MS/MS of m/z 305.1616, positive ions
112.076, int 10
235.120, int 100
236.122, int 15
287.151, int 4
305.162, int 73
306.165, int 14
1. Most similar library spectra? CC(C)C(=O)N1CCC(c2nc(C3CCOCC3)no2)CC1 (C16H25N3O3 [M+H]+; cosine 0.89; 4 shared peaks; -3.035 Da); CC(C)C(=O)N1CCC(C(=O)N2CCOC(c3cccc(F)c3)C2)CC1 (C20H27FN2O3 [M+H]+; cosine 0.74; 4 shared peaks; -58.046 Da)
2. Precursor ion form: [M+H]+
3. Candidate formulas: C15H20N4O3 (+2.6 ppm), C15H28O2S2 (+4.1 ppm), C9H22F2N4O5 (-4.9 ppm), C13H17FN8 (-5.6 ppm); 20 CHNOPSFCl formulas within 10 ppm
4. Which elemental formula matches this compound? C15H20N4O3
5. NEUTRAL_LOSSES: H2O (water) to 287.151
6. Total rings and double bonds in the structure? 8
7. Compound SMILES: Cc1nc(-c2noc(C3CCN(C(=O)C(C)C)CC3)n2)co1
8. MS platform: Bruker timsTOF Pro 2
9. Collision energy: 20 eV
10. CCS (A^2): 162.6
